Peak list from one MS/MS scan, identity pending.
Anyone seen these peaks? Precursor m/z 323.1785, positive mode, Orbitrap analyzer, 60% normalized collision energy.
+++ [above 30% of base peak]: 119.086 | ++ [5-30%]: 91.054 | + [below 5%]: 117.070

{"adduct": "[M+H]+", "neutral_mass": "322.1715", "fragments": "119.086 C9H11+, 91.054 C7H7+", "diagnostic_ions": "91.054 = benzyl/tropylium", "formula": "C17H26N2O2S", "rdbe": "6", "smiles": "Cc1ccc(C)c(CN2CCCC(NS(=O)(=O)C3CC3)C2)c1", "name": "N-{1-[(2,5-dimethylphenyl)methyl]piperidin-3-yl}cyclopropanesulfonamide"}
